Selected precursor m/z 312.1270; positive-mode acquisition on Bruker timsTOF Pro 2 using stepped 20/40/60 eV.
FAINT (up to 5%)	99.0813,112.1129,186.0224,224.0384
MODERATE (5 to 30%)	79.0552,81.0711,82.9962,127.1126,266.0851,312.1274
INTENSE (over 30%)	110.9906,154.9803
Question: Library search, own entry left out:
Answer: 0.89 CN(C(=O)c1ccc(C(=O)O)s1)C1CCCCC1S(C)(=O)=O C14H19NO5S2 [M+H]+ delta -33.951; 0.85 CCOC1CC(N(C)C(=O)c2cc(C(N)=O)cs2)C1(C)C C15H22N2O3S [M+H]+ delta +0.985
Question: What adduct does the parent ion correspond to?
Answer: [M+H]+
Question: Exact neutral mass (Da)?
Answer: 311.1191
Question: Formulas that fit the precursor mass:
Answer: C8H21N7O2S2 (-0.3 ppm), C13H15F2N5O2 (+1.1 ppm), C15H21NO4S (+1.9 ppm), C9H22N5O3PS (+5.2 ppm), C11H14F5N5 (+9.0 ppm); 35 CHNOPSFCl formulas within 10 ppm
Question: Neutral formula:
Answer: C15H21NO4S
Question: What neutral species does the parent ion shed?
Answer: C2H6O (ethanol) to 266.0851
Question: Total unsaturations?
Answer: 6
Question: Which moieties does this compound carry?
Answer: carboxylic acid, amide, thiophene
Question: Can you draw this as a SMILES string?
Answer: CCOC1CC(N(C)C(=O)c2ccc(C(=O)O)s2)C1(C)C
